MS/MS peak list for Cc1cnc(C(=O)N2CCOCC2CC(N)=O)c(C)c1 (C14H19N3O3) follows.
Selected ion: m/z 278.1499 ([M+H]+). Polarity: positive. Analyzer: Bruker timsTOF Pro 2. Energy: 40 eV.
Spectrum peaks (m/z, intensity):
(77.0399,63) = C6H5+
(79.0553,62) = C6H7+
(106.0660,999) = C7H8N+
(124.0763,53)
(133.0771,279) = C8H9N2+
(134.0625,164) = C8H8NO+
(177.1031,160) = C10H13N2O+
(219.1141,41) = C12H15N2O2+
